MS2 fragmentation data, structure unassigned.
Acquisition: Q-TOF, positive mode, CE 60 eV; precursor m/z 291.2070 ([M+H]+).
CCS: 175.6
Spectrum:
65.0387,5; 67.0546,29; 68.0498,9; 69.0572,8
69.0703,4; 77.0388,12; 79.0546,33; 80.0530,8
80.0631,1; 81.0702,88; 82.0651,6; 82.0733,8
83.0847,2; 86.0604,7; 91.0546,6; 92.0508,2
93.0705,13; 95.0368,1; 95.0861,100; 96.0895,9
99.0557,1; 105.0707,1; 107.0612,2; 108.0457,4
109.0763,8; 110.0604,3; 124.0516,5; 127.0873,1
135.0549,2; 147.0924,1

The [M+H]+ assignment implies a neutral mass of 291.2070 - 1.0073 = 290.1997 Da.
Even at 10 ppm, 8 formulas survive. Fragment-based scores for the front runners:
C17H26N2O2 +1.0 ppm, 93%
C10H26N8S -1.3 ppm, 85%
C10H23FN8O +6.3 ppm, 85%
Peak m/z 127.0873 is consistent with C6H11N2O+, a subformula of C17H26N2O2 but not of C10H26N8S.
The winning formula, C17H26N2O2, shows a +1.0 ppm deviation and RDBE 6.
Fragments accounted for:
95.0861 C7H11+, loss of C10H16N2O2
93.0705 C7H9+, loss of C10H18N2O2
81.0702 C6H9+, loss of C11H18N2O2
79.0546 C6H7+, loss of C11H20N2O2
67.0546 C5H7+, loss of C12H20N2O2
Our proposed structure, N#CCC1(O)CCN(C(=O)C2CCC3CCCCC3C2)C1, matches the formula C17H26N2O2.
